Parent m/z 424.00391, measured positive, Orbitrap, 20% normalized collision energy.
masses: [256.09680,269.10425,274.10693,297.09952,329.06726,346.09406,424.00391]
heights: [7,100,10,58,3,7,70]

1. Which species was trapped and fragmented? [M+H]+
2. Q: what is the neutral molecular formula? C17H14INO4
3. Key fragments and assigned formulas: 297.09952 C17H15NO4+; 269.10425 C16H15NO3+; 256.09680 C15H14NO3+
4. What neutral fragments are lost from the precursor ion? I (an iodine radical) to 297.09952
5. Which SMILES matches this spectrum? CC(C)c1cc2oc(=O)c(I)c(O)c2c(=O)n1-c1ccccc1
